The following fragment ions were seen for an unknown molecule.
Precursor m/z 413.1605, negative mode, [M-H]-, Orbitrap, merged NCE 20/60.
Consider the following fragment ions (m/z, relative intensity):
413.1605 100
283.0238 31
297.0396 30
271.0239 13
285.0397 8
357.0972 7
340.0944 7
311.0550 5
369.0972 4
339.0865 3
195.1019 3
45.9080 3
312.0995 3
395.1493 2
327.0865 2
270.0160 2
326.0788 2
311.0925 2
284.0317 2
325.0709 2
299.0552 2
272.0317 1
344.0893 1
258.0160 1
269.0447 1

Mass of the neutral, [M-H]- basis: 413.1605 + 1.0073 = 414.1678 Da
We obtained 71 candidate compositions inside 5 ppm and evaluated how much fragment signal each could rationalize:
C23H26O7 -0.2 ppm, 98%
C21H28F2O4S +0.3 ppm, 97%
C13H24F2N6O7 +0.8 ppm, 89%
C19H30F4OS2 +0.9 ppm, 94%
C18H27ClN4O5 +1.9 ppm, 92%
The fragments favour C23H26O7 (-0.2 ppm; RDBE 11).
Working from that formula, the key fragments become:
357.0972 C19H17O7-, loss of butene (C4H8)
297.0396 C16H9O6-, loss of C7H16O
285.0397 C15H9O6-, loss of C8H16O
283.0238 C15H7O6-, loss of C8H18O
271.0239 C14H7O6-, loss of C9H18O
What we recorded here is Garcinone C, with formula C23H26O7 and SMILES CC(C)=CCc1c(O)cc2oc3cc(O)c(O)c(CCC(C)(C)O)c3c(=O)c2c1O.
NPClassifier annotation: Shikimates and Phenylpropanoids / Xanthones / Plant xanthones
Source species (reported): Garcinia mangostana, Garcinia xipshuanbannaensis
